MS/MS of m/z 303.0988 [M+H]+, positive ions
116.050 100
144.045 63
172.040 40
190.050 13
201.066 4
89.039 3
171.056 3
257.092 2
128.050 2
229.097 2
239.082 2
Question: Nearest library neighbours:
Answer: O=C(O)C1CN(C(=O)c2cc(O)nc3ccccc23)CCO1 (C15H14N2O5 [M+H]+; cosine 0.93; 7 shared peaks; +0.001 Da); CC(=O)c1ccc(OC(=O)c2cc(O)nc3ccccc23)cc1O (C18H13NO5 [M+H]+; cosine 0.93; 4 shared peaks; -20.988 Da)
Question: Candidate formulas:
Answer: C15H14N2O5 (+4.1 ppm), C7H19ClN6O3S (-4.2 ppm), C11H16FN4O3P (-9.5 ppm); 53 CHNOPSFCl formulas within 10 ppm
Question: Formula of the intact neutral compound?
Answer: C15H14N2O5
Question: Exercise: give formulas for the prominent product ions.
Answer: 201.066 C11H9N2O2+; 172.040 C10H6NO2+; 144.045 C9H6NO+; 116.050 C8H6N+
Question: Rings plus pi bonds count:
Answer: 10
Question: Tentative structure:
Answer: O=C(NC1CCOC1C(=O)O)c1cc(O)nc2ccccc12
Question: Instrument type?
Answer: Bruker timsTOF Pro 2
Question: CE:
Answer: 40 eV
